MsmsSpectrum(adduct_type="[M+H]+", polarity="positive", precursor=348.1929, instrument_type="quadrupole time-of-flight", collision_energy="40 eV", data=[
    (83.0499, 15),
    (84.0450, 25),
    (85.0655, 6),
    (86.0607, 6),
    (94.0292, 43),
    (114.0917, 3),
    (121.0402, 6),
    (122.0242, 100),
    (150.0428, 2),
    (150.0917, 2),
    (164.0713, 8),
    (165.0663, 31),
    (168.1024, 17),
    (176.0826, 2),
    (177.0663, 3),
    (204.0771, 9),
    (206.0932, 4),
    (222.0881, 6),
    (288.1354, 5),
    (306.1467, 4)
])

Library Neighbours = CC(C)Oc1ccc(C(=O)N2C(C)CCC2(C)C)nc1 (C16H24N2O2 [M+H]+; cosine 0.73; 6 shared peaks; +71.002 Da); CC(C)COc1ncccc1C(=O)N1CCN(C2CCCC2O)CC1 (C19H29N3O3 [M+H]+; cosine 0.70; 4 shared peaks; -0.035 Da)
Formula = C18H25N3O4
Smiles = CC(C)Oc1cncc(C(=O)NC2CCN(C3CCOCC3)C2=O)c1
